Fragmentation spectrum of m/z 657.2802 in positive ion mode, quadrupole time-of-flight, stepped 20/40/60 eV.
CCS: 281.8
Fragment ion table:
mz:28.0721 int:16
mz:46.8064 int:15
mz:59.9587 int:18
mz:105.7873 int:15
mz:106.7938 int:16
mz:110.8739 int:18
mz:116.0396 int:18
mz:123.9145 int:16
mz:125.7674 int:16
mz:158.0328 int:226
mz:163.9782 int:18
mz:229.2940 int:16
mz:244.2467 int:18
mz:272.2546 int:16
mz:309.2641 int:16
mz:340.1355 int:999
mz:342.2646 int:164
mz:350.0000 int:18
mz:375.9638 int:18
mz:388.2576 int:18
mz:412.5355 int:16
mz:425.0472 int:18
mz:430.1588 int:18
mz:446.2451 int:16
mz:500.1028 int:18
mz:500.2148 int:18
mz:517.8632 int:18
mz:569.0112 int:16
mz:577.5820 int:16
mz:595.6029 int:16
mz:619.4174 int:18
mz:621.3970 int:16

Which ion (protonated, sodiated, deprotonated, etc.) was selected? [2M+Na]+. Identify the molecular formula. C13H18F3N5O. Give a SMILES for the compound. Cc1nnccc1NC(=O)N1CCN(CC(F)(F)F)C(C)C1. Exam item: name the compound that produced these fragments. 3-methyl-N-(3-methylpyridazin-4-yl)-4-(2,2,2-trifluoroethyl)piperazine-1-carboxamide.
